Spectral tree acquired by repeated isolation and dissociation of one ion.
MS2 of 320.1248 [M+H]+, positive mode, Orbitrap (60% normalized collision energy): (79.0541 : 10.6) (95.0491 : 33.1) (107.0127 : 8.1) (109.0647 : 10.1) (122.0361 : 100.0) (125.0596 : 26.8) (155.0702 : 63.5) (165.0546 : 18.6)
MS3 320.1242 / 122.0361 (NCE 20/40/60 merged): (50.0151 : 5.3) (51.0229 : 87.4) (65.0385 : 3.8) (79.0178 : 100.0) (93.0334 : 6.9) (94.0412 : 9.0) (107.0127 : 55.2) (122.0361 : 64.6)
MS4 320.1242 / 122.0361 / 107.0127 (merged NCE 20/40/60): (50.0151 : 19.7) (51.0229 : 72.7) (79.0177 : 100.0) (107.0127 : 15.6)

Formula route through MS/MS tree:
C15H18N3O5+, minus C8H12N3O3 gives C7H6O2+, minus CH3 gives C6H3O2+
1. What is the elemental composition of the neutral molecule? C15H17N3O5
2. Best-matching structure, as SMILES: COc1cc(OC)cc(C(=O)N2CCC3(C2)NC(=O)NC3=O)c1
